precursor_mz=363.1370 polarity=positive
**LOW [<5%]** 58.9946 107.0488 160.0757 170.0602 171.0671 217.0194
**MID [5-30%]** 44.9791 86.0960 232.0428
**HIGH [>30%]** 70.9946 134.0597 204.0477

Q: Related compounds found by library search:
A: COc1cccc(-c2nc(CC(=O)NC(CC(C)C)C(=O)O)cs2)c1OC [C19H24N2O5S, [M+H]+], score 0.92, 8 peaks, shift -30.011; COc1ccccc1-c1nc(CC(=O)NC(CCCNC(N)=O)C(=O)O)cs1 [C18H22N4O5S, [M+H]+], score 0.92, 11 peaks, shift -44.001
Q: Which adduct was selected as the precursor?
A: [M+H]+
Q: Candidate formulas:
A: C18H22N2O4S (-0.8 ppm), C8H24Cl2N10S (+3.9 ppm), C11H19F5N6S (-4.1 ppm); 53 CHNOPSFCl formulas within 5 ppm
Q: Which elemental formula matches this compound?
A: C18H22N2O4S
Q: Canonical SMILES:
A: COc1ccccc1-c1nc(CC(=O)NC(CC(C)C)C(=O)O)cs1
Q: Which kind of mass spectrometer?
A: Orbitrap ID-X
Q: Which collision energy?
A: NCE 60%
